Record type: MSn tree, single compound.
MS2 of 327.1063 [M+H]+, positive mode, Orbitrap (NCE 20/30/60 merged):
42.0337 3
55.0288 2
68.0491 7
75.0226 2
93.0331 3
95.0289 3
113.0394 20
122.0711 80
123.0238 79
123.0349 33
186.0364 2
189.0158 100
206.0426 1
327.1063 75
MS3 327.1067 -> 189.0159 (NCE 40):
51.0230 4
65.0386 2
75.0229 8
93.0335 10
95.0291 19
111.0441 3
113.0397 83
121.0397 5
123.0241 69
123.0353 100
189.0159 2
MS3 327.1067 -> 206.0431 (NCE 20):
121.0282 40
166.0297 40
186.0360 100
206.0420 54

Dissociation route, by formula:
C14H14F3N4O2+ -(C6H10N4)-> C8H4F3O2+
C14H14F3N4O2+ -(C6H7N3)-> C8H7F3NO2+
1. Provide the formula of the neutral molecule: C14H13F3N4O2
2. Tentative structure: C1CC(NC(=O)c2ccccc2OC(F)(F)F)c2ncnn2C1
